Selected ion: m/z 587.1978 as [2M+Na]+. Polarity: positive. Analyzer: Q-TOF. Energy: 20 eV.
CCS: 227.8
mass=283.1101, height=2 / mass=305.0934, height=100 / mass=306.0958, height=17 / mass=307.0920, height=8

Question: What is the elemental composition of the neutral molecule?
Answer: C13H18N2O3S
Question: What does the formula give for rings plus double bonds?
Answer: 6
